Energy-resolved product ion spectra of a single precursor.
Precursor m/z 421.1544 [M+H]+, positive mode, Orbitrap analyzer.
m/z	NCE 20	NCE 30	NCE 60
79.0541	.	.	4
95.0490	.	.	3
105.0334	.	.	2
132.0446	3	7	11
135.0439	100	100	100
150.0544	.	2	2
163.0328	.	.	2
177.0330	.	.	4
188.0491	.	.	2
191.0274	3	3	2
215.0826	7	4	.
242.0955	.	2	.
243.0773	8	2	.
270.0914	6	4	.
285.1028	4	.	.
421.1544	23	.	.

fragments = 135.0439 C8H7O2+; 132.0446 C8H6NO+
formula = C19H24N4O5S
smiles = CCn1cnc(S(=O)(=O)N2CCC(C(=O)NCc3ccc4c(c3)OCO4)CC2)c1
name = N-[(2H-1,3-BENZODIOXOL-5-YL)METHYL]-1-[(1-ETHYL-1H-IMIDAZOL-4-YL)SULFONYL]PIPERIDINE-4-CARBOXAMIDE
